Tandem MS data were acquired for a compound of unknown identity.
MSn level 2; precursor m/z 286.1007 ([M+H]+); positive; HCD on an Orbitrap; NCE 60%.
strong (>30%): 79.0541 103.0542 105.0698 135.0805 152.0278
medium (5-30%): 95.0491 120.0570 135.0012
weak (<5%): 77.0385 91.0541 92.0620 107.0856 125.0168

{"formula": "C15H15N3OS", "smiles": "COc1ccc(C(C)Nc2ncnc3sccc23)cc1"}
